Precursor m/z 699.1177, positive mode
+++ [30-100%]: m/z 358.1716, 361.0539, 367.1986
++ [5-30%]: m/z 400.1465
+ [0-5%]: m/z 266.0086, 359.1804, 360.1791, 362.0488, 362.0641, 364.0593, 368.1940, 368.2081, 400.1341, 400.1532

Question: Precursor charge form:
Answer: [2M+Na]+
Question: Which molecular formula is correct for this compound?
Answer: C17H11FN4OS
Question: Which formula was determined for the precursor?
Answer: C34H22F2N8NaO2S2+
Question: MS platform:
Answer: Bruker timsTOF Pro 2
Question: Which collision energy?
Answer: 20 eV
Question: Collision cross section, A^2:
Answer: 258.7
